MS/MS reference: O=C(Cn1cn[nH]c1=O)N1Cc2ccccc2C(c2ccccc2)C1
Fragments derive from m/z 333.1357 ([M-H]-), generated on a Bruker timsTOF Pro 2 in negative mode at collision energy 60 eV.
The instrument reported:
low [<5%]: m/z 124.019
mid [5-30%]: m/z 84.019,191.089,179.083
high [>30%]: m/z 96.021
